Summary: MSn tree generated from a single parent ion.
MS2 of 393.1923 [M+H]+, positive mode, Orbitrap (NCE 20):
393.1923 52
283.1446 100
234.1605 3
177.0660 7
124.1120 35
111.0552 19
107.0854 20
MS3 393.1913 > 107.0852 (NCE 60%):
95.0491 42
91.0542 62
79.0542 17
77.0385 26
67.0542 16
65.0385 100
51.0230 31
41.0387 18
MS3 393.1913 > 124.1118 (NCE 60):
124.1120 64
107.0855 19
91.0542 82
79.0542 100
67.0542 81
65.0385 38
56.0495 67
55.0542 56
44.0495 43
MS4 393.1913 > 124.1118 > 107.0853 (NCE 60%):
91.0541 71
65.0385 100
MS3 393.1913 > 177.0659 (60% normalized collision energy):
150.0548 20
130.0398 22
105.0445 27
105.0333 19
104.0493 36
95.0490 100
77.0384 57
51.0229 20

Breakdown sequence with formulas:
C22H25N4O3+ -(C14H14N4O3)-> C8H11+
C22H25N4O3+ -(C14H11N3O3)-> C8H14N+ -(H3N)-> C8H11+
C22H25N4O3+ -(C13H16N2O)-> C9H9N2O2+
1. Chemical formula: C22H24N4O3
2. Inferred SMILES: Cc1cnc(OCC23CCCC2CN(C(=O)Cc2noc4ccccc24)C3)nc1
